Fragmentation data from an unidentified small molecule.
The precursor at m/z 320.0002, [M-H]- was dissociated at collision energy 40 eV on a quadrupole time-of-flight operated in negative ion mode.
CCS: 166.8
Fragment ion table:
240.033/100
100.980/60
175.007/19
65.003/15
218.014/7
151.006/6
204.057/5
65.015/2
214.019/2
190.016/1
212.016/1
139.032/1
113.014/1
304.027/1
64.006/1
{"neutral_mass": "321.0072", "precursor_ion": "C14H8Cl2N3O2-", "fragments": "240.033 C13H7ClN3-; 218.014 C10H5ClN3O-; 175.007 C9H4ClN2-; 100.980 C4H2ClO-; 65.003 C4HO-", "formula": "C14H9Cl2N3O2", "rdbe": "11", "groups": "amide, benzene ring, furan, pyrazole, aryl chloride", "name": "2-chloro-N-[1-(4-chlorophenyl)-1H-pyrazol-5-yl]furan-3-carboxamide", "smiles": "c1(Cl)occc1C(=O)Nc1ccnn1-c1ccc(Cl)cc1"}
